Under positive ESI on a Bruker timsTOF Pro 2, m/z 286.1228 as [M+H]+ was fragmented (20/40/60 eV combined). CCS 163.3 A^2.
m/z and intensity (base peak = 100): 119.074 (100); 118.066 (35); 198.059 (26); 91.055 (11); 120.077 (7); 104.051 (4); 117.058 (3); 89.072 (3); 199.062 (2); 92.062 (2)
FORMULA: C12H19N3O3S
GROUPS: aniline nitrogen; sulfonamide; urea; benzene ring
NAME: 3-ethyl-1-[1-(2-methanesulfonamidophenyl)ethyl]urea
SMILES: CCNC(=O)NC(C)c1ccccc1NS(C)(=O)=O
